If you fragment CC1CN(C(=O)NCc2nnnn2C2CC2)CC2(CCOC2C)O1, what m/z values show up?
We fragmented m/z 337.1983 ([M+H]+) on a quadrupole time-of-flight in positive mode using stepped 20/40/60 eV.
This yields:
pk 166.073 100 | pk 172.134 84 | pk 97.065 41 | pk 337.199 37 | pk 198.113 32 | pk 88.076 25 | pk 115.076 24 | pk 71.049 20 | pk 83.024 14 | pk 123.056 11 | pk 170.118 9 | pk 84.045 9
CCS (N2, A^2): 184.8
